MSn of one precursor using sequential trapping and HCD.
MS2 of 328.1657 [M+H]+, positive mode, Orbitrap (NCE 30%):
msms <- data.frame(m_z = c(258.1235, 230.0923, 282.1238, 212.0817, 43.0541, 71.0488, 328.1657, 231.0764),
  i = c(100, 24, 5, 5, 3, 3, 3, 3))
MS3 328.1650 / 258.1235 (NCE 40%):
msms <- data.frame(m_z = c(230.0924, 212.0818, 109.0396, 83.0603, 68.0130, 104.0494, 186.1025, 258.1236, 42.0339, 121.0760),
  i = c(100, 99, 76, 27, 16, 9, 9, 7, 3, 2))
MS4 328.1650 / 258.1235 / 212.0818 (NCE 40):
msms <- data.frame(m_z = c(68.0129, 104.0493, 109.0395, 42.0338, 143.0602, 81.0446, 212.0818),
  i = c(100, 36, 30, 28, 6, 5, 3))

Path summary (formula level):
C18H22N3O3+, minus C4H6O gives C14H16N3O2+, minus C2H6O gives C12H10N3O+
formula	C18H21N3O3
smiles	C(C)(C)C(=O)Nc1nc(-c2ccccc2)nc(C)c1C(=O)OCC
